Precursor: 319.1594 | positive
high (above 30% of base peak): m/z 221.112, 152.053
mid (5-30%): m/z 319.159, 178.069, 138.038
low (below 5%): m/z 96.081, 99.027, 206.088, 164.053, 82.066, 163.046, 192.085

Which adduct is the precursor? [M+H]+. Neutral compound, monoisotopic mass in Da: 318.1514. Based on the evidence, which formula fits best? C16H22N4OS. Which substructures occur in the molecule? tertiary amine, piperidine, thiazole. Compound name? 3-{4H,5H,6H-cyclopenta[d][1,3]thiazol-2-yl}-1-[(5-ethyl-1,3,4-oxadiazol-2-yl)methyl]piperidine. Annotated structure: CCc1nnc(CN2CCCC(c3nc4c(s3)CCC4)C2)o1. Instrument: Bruker timsTOF Pro 2. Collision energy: stepped 20/40/60 eV. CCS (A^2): 173.8.
